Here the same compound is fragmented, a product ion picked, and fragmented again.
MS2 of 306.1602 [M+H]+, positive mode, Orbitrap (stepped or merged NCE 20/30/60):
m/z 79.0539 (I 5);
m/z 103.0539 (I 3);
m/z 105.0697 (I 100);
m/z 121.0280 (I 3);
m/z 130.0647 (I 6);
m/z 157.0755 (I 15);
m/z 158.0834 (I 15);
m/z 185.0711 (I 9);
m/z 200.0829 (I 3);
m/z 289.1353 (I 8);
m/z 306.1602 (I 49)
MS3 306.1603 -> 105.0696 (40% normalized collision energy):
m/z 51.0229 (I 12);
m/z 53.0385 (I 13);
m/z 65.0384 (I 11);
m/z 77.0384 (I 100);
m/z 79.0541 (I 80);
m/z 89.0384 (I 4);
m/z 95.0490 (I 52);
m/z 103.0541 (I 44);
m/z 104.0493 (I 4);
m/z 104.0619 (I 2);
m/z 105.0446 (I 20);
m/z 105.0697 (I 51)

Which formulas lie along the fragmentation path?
C19H20N3O+ -(C11H11N3O)-> C8H9+
Provide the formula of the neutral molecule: C19H19N3O
Annotation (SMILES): Cc1ccc(C)c(C(=O)NCc2ccc(-n3ccnc3)cc2)c1
What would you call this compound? N-{[4-(1H-IMIDAZOL-1-YL)PHENYL]METHYL}-2,5-DIMETHYLBENZAMIDE
